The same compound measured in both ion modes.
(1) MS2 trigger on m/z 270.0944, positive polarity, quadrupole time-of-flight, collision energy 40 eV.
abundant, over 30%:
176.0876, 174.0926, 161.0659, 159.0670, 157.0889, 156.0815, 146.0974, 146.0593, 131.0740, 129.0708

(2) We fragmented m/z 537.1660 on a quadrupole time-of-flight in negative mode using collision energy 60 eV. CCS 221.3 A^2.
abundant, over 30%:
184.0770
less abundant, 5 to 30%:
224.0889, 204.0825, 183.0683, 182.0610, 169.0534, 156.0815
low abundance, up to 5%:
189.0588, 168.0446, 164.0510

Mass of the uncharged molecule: 269.0871 from 270.0944 as [M+H]+; 269.0866 from 537.1660 as [2M-H]-.
Empirical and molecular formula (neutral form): C13H13F2NO3. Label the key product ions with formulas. from the [M+H]+ precursor, 159.0670 C10H9NO+; 157.0889 C11H11N+; 146.0593 C9H8NO+. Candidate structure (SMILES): CC1(C(=O)Nc2cccc(CC(=O)O)c2)CC1(F)F. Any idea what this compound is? 2-[3-(2,2-difluoro-1-methylcyclopropaneamido)phenyl]acetic acid.
